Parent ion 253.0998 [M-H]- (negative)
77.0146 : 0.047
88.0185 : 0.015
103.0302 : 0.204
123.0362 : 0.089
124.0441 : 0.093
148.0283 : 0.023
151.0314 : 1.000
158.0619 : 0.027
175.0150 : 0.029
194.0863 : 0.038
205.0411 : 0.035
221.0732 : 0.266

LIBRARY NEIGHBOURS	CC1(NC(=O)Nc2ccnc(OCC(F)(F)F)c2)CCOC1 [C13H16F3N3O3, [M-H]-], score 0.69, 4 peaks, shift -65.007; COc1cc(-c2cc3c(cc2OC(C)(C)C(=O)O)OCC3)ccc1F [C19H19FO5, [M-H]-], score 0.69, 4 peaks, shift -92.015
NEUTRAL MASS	254.1067
CANDIDATE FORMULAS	C12H15FN2O3 (+1.6 ppm), C12H15F5 (-9.1 ppm), C10H15ClN6 (+9.5 ppm); 20 CHNOPSFCl formulas within 10 ppm
FORMULA	C12H15FN2O3
NEUTRAL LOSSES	CH4O (methanol) to 221.0732
SMILES	c1(F)cc(NC(=O)C(C)C)ccc1NC(=O)OC
INSTRUMENT	Bruker timsTOF Pro 2
COLLISION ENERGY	40 eV
CCS	161.2
